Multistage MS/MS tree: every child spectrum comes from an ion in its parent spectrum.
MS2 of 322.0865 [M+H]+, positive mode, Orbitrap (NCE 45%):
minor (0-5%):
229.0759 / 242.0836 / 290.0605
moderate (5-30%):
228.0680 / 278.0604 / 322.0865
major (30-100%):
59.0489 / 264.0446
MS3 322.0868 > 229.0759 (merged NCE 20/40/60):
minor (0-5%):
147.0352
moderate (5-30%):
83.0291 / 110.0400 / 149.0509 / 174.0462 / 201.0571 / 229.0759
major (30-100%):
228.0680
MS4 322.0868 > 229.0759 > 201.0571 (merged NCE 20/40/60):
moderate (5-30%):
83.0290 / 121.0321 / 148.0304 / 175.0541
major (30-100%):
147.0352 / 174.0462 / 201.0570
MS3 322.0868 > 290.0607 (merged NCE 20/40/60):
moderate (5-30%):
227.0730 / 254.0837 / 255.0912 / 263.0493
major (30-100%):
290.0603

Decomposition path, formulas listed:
C14H14ClFN5O+ -(C3H6ClO)-> C11H8FN5+ -(CH2N)-> C10H6FN4+
C14H14ClFN5O+ -(CH4O)-> C13H10ClFN5+
What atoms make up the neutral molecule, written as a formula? C14H13ClFN5O
Any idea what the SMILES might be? COCCn1cnc2c(Nc3ccc(Cl)c(F)c3)ncnc21
